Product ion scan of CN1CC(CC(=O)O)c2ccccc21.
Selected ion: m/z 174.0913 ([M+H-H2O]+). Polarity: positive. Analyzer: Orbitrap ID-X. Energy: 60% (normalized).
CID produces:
DOMINANT (over 30%): 91.054 [C7H7+], 97.007 [C8H+], 117.057 [C8H7N+], 130.065 [C9H8N+], 144.080 [C10H10N+].
